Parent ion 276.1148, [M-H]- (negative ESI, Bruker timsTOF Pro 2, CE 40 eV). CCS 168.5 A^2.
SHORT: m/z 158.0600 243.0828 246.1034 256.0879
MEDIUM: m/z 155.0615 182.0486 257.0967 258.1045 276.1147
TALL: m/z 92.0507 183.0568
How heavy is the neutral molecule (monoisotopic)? 277.1215
What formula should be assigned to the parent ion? C17H14N3O-
What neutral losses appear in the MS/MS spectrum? H2O (water) to 258.1045
State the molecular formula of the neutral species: C17H15N3O
What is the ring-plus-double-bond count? 12
Which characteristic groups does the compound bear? amide, benzene ring, pyridine
Top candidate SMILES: Cc1ccc(C(=O)Nc2ccc(C)c3ncccc23)cn1
Identity: 6-methyl-N-(8-methylquinolin-5-yl)pyridine-3-carboxamide
